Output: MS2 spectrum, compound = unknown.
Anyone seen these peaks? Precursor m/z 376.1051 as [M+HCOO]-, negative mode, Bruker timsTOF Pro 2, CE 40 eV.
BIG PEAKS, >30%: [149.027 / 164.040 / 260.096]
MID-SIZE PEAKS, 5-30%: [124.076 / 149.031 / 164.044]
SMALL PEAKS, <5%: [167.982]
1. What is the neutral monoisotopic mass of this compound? 331.1065
2. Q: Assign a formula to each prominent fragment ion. 260.096 C11H18NO4S-, 164.040 C5H10NO3S-, 149.027 C5H9O3S-
3. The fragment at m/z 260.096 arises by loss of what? C2H3F3O2
4. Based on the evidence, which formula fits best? C12H20F3NO4S
5. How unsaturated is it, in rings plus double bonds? 2
6. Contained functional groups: alcohol, sulfonamide, piperidine, trifluoromethyl
7. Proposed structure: O=S(=O)(CC1CCOC1)N1CCC(C(O)C(F)(F)F)CC1
